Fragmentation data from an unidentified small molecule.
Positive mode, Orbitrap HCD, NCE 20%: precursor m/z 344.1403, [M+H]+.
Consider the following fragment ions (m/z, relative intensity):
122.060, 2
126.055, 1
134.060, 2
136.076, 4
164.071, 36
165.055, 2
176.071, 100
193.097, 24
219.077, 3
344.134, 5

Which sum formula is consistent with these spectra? C18H18FN3O3. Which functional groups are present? urea, benzene ring, furan, aryl fluoride. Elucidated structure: Cc1onc(C)c1-c1ccc(CNC(=O)NCc2ccc(F)cc2)o1.
